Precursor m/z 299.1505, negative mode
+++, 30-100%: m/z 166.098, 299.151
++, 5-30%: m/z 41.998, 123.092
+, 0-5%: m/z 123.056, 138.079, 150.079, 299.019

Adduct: [M-H]-
Neutral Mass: 300.1586
Candidate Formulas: C8H24N6O4S (-0.7 ppm), C9H17FN10O (+2.3 ppm), C16H20N4O2 (-2.8 ppm), C9H25FN6S2 (+3.9 ppm); 13 CHNOPSFCl formulas within 5 ppm
Formula: C16H20N4O2
Fragments: 166.098 C8H12N3O-; 123.092 C7H11N2-; 41.998 CNO-
Smiles: COc1ccc(C=NNC(=O)c2cc(C(C)(C)C)[nH]n2)cc1
Instrument: Orbitrap ID-X
Collision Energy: NCE 20%
